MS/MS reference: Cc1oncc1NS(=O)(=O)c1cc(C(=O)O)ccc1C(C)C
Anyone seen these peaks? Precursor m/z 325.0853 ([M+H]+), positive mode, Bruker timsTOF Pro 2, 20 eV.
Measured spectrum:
82.030	74
99.055	85
134.020	51
135.024	142
135.028	56
135.044	215
137.042	100
147.029	44
149.041	190
191.013	43
192.024	79
209.028	999
211.023	53
227.037	506
265.060	44
307.075	387
Collision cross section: 174.7
